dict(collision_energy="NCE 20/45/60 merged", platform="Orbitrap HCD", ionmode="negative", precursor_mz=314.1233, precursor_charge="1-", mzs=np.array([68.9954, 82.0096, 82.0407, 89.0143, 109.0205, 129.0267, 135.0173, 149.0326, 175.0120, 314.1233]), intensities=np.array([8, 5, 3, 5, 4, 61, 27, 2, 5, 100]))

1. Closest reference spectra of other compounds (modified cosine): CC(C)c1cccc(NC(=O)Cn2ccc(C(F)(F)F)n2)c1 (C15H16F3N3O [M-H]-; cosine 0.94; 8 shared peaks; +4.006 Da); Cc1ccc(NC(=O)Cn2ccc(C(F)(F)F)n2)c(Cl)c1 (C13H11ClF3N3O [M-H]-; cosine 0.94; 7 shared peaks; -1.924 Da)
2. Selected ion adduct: [M-H]-
3. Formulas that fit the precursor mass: C13H16F3N5O (-0.4 ppm), C12H23F2NO4S (-3.2 ppm), C12H20F3NO5 (+3.9 ppm); 19 CHNOPSFCl formulas within 5 ppm
4. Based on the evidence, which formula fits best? C13H16F3N5O
5. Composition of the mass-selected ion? C13H15F3N5O-
6. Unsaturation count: 7
7. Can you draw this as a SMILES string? CCCCn1nccc1NC(=O)Cn1ccc(C(F)(F)F)n1
